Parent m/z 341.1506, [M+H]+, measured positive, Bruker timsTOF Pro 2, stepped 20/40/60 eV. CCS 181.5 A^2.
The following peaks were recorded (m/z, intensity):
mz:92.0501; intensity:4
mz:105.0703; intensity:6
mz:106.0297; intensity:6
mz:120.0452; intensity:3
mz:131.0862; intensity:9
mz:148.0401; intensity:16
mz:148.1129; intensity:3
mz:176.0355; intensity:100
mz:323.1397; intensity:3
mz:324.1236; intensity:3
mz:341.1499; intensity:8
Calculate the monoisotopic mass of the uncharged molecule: 340.1423
Determine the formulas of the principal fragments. 323.1397 C19H19N2O3+; 176.0355 C9H6NO3+; 148.0401 C8H6NO2+; 131.0862 C10H11+; 120.0452 C7H6NO+; 106.0297 C6H4NO+; 105.0703 C8H9+; 92.0501 C6H6N+
Determine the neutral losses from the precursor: H2O (water) to 323.1397
Molecular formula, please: C19H20N2O4
Total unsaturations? 11
Suggested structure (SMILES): c1ccc(CC(CO)NC(=O)c2ccc3c(c2)OCC(=O)N3)c(C)c1
